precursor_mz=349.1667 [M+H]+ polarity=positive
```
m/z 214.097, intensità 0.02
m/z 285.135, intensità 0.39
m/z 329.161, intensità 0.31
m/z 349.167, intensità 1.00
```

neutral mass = 348.1598
candidate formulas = C14H26Cl2N6 (-0.5 ppm), C17H21FN4O3 (-1.0 ppm), C17H24ClF3N2 (+4.1 ppm); 32 CHNOPSFCl formulas within 5 ppm
formula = C17H21FN4O3
fragments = 329.161 C17H21N4O3+; 285.135 C15H17N4O2+
smiles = Cc1cccc(-c2noc(CC3CCN(C(=O)OCCF)CC3)n2)n1
instrument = Orbitrap ID-X
collision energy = 20% (normalized)
